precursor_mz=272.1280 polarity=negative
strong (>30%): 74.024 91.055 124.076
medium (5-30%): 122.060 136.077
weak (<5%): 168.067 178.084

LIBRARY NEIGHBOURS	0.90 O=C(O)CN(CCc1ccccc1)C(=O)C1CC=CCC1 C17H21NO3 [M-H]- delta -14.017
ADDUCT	[M-H]-
FORMULA	C16H19NO3
SMILES	O=C(O)CN(CCc1ccccc1)C(=O)C1CC=CC1
INSTRUMENT	Bruker timsTOF Pro 2
COLLISION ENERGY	40 eV
CCS	181.4
